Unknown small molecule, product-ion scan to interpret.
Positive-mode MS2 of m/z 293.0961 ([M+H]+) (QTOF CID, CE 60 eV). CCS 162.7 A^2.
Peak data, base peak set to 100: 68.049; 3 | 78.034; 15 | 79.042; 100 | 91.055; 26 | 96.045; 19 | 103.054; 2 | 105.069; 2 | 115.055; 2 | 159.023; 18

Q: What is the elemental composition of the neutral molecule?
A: C14H16N2O3S
Q: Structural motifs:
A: alcohol, sulfonamide, benzene ring, pyridine
Q: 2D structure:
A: O=S(=O)(NC(CO)Cc1ccccc1)c1cccnc1
